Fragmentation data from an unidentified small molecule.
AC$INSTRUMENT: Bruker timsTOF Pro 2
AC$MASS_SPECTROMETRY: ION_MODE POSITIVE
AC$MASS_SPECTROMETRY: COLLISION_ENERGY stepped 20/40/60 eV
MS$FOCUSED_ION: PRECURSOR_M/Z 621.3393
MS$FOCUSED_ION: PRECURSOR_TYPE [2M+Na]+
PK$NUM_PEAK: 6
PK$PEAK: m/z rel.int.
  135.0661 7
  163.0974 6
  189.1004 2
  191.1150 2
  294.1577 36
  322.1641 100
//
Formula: C16H21N5O
Smiles: O=C(CCCn1nnc(-c2ccccc2)n1)NCC1CCC1
